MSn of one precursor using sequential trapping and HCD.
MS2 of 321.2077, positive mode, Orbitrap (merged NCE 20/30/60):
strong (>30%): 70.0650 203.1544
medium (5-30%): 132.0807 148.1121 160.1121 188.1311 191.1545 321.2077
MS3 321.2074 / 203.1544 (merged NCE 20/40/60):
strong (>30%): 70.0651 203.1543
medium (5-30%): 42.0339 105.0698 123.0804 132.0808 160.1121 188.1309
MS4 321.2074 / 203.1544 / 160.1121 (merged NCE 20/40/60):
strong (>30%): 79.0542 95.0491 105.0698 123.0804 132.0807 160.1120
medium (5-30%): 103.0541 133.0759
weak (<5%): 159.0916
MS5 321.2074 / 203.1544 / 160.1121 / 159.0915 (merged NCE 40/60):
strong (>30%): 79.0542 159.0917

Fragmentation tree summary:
C20H25N4+, minus C7H6N2 gives C13H19N2+, minus C2H5N gives C11H14N+
Adduct	[M+H]+
Formula	C20H24N4
Smiles	Cc1ccc(N2CCN(Cc3nc4ccccc4[nH]3)CC2)cc1C
